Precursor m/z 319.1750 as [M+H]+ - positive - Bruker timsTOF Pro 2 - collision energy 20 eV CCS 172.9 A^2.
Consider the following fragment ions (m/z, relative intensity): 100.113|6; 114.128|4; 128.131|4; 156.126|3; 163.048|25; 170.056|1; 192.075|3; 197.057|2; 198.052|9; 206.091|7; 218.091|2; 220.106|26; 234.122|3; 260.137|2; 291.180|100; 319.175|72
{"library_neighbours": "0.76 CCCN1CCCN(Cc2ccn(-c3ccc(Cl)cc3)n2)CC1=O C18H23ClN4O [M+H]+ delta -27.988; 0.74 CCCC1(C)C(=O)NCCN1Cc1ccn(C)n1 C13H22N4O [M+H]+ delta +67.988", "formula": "C14H21F3N4O", "fragments": "291.180 C13H22F3N4+, 220.106 C9H13F3N3+, 163.048 C6H6F3N2+", "smiles": "CC(C)CN1CCN(Cc2ccn(CC(F)(F)F)n2)CC1=O"}
